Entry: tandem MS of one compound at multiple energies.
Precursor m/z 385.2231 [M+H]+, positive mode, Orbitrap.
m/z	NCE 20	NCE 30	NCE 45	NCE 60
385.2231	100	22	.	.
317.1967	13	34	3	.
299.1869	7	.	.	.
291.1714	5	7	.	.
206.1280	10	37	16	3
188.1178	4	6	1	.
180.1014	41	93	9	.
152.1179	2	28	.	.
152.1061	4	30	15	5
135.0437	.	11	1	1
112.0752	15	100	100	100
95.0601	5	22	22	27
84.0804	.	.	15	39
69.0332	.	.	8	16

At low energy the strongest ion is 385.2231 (C21H29N4O3+), but at high energy 112.0752 (C6H10NO+) outgrows it.
FORMULA: C21H28N4O3
SMILES: O=C(Nc1ccccn1)C1CCN(C(=O)C2CCN(C(=O)C3CC3)CC2)CC1
